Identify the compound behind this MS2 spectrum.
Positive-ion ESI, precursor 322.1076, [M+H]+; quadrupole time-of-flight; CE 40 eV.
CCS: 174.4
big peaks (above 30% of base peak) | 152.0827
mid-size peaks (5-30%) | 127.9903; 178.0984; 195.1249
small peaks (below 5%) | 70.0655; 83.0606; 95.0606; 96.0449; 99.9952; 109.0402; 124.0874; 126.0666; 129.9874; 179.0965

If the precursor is [M+H]+, then M = 322.1076 - 1.0073 = 321.1003 Da.
61 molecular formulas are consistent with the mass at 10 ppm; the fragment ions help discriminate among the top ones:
C12H15N7O2S -1.5 ppm, 100%
C9H13F2N7O4 +1.9 ppm, 100%
C11H19N3O6S +2.7 ppm, 100%
C14H16ClN5O2 +3.3 ppm, 99%
Coverage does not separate C14H16ClN5O2 from C12H15N7O2S; the formula is C14H16ClN5O2 (+3.3 ppm, RDBE 9).
How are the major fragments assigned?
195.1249 C9H15N4O+, loss of C5H2ClNO
178.0984 C9H12N3O+, loss of C5H5ClN2O
152.0827 C7H10N3O+, loss of C7H7ClN2O
127.9903 C5H3ClNO+, loss of C9H14N4O
126.0666 C5H8N3O+, loss of C9H9ClN2O
109.0402 C5H5N2O+, loss of C9H12ClN3O
95.0606 C5H7N2+, loss of C9H10ClN3O2
ID: COc1ccnc(N2CCN(C(=O)c3cc(Cl)c[nH]3)CC2)n1  FORMULA: C14H16ClN5O2
